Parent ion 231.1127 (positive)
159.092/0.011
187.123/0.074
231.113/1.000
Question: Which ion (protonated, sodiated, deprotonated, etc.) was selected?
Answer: [M+H]+
Question: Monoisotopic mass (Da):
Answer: 230.1055
Question: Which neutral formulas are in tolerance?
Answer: C13H14N2O2 (-0.5 ppm), C5H16ClFN6O (-1.7 ppm), C10H18ClF3 (+2.2 ppm), C6H14N8S (-3.4 ppm), C8H17F3N2S (-4.5 ppm); 6 CHNOPSFCl formulas within 5 ppm
Question: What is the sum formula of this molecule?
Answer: C13H14N2O2
Question: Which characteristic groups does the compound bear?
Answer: carboxylic acid; benzene ring; pyrazole
Question: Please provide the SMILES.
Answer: CCc1c(C(=O)O)cnn1-c1cccc(C)c1
Question: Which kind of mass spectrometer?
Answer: Orbitrap ID-X
Question: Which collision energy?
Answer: NCE 20%
